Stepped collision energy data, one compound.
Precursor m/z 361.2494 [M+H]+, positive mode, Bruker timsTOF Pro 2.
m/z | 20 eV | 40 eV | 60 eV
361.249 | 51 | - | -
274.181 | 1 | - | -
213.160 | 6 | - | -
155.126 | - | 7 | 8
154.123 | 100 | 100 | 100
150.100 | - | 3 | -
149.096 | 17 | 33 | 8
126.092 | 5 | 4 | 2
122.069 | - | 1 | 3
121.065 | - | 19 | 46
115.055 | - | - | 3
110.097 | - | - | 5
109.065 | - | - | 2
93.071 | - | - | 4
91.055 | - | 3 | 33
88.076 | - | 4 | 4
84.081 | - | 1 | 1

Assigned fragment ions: 154.123 C9H16NO+, 149.096 C10H13O+, 121.065 C8H9O+, 91.055 C7H7+
Determine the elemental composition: C21H32N2O3
Molecular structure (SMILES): COc1ccccc1C(C)(C)NC(=O)CC1(N2CCOCC2)CCCC1
Best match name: N-[2-(2-methoxyphenyl)propan-2-yl]-2-[1-(morpholin-4-yl)cyclopentyl]acetamide
